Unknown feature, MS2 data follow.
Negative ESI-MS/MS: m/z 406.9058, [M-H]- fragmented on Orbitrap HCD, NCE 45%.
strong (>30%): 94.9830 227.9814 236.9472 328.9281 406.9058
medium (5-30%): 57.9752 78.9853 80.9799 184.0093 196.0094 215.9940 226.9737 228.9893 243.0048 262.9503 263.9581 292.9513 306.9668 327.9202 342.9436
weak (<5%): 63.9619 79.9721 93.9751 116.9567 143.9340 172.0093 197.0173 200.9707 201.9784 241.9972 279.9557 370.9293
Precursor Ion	C12H8ClN2O4S4-
Formula	C12H9ClN2O4S4
Smiles	CS(=O)(=O)c1nc2ccc(NS(=O)(=O)c3ccc(Cl)s3)cc2s1
Name	5-CHLORO-N-(2-METHANESULFONYL-1,3-BENZOTHIAZOL-6-YL)THIOPHENE-2-SULFONAMIDE
